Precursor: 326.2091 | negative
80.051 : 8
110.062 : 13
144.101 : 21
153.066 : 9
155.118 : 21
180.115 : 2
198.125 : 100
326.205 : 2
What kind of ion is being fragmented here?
[M-H]-
Possible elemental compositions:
C16H29N3O4 (+1.7 ppm), C17H25N7 (-2.3 ppm), C11H30ClN7O2 (+4.4 ppm), C14H26FN7O (-5.8 ppm), C16H30ClN5 (-7.9 ppm); 18 CHNOPSFCl formulas within 10 ppm
Based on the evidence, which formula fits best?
C16H29N3O4
Product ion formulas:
198.125 C9H16N3O2-; 155.118 C8H15N2O-; 153.066 C7H9N2O2-; 144.101 C7H14NO2-; 80.051 C5H6N-
Hydrogen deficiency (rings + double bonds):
4
Present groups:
carboxylic acid; amide; urea; piperidine
Connectivity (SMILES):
CCC(CC)(CC(=O)O)NC(=O)C1CCN(C(=O)N(C)C)CC1
MS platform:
Bruker timsTOF Pro 2
CE:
40 eV
Collision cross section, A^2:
186.8
